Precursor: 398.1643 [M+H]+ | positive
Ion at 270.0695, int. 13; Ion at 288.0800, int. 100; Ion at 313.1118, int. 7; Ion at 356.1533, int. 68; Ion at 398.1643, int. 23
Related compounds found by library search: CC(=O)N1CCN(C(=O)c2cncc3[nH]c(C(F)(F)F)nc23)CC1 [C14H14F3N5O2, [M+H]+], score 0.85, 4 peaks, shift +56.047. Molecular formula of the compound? C20H23N5O2S. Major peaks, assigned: 356.1533 C18H22N5OS+, 313.1118 C16H17N4OS+, 270.0695 C14H12N3OS+. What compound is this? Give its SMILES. CC(=O)N1CCN(C(=O)c2cc(C(C)C)n(-c3nc4ccccc4s3)n2)CC1. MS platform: Orbitrap ID-X. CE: NCE 30%.
